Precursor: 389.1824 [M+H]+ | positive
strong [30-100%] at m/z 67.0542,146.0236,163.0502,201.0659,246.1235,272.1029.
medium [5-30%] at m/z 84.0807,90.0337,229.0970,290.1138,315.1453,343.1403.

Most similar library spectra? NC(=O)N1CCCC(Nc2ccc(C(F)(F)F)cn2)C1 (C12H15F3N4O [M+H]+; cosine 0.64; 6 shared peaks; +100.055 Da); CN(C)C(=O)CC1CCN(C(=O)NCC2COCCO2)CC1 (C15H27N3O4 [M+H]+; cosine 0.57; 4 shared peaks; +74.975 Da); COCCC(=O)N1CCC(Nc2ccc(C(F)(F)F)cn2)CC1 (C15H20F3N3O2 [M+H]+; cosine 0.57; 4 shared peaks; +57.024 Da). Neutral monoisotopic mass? 388.1747. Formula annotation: C19H24N4O5. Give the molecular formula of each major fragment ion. 272.1029 C14H14N3O3+; 246.1235 C13H16N3O2+; 201.0659 C11H9N2O2+; 163.0502 C8H7N2O2+; 146.0236 C8H4NO2+; 90.0337 C6H4N+; 84.0807 C5H10N+; 67.0542 C5H7+. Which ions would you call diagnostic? 84.0807 = tetrahydropyridinium (piperidine type). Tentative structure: CCOC(=O)C(C)NC(=O)N1CCC(n2c(=O)[nH]c3ccccc3c2=O)CC1. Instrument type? Orbitrap ID-X, MSn scans merged into one pseudo-MS2. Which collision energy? merged NCE 20/30/40/60.
